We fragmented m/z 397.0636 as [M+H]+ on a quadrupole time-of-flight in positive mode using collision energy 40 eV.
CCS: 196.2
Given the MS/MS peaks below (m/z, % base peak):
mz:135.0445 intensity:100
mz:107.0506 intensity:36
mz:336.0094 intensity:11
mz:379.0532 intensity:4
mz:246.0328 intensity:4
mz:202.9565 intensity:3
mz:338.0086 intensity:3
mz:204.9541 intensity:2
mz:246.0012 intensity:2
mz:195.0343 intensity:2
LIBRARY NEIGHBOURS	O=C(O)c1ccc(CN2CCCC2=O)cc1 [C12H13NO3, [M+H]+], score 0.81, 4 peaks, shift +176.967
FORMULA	C17H17ClN2O5S
PRECURSOR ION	C17H18ClN2O5S+
FRAGMENTS	336.0094 C15H11ClNO4S+; 135.0445 C8H7O2+; 107.0506 C7H7O+
GROUPS	carboxylic acid; amide; sulfonamide; benzene ring; aryl chloride
SMILES	CN(C)S(=O)(=O)c1ccc(Cl)c(C(=O)NCc2ccc(C(=O)O)cc2)c1
